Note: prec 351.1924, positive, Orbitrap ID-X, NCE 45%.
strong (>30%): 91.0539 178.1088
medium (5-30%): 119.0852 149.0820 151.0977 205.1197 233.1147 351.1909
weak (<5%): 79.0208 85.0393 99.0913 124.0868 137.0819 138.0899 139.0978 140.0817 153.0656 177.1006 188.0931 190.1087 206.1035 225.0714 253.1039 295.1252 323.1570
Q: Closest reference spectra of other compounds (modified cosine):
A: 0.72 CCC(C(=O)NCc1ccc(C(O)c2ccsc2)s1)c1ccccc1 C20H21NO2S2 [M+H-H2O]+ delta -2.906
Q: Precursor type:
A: [M+H]+
Q: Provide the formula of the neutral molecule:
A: C19H22N6O
Q: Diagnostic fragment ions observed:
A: 91.0539 = benzyl/tropylium
Q: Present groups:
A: amide, benzene ring, pyrazole, pyrimidine
Q: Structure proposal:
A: c1ccc(C(CC)C(=O)Nc2cnn(-c3ncc(N(C)C)cn3)c2)cc1
